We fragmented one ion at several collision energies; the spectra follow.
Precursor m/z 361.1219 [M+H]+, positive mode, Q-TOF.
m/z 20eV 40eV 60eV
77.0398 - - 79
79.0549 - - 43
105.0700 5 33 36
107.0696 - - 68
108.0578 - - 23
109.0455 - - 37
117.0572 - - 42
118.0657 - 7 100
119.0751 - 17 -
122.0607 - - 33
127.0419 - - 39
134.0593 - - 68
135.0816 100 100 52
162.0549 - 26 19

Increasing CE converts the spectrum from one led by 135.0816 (C9H11O+) to one led by 118.0657 (C8H8N+).
Main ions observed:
135.0816 C9H11O+, 134.0593 C8H8NO+, 118.0657 C8H8N+, 117.0572 C8H7N+, 108.0578 C7H8O+, 105.0700 C8H9+, 79.0549 C6H7+, 77.0398 C6H5+
Which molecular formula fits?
C18H20N2O4S
In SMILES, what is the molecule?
c1cc(OC)ccc1CCNS(=O)(=O)c1ccc2c(c1)CCC(=O)N2
